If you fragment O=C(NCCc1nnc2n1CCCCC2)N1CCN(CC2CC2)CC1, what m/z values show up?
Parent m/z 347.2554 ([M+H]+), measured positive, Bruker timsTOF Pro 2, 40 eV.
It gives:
MEDIUM (5–30 %): 141.139 [C8H17N2+] 164.119 [C9H14N3+]
LARGE (> 30 %): 207.125 [C10H15N4O+]
